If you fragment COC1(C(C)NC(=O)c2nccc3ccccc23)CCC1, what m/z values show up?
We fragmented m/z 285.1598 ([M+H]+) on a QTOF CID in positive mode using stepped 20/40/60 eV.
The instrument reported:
strong (>30%): 128.0502 [C9H6N+] 253.1345 [C16H17N2O+]
medium (5-30%): 173.0713 [C10H9N2O+] 155.0609 [C10H7N2+] 156.0463 [C10H6NO+] 101.0392
weak (<5%): 81.0707 [C6H9+] 77.0393 [C6H5+]
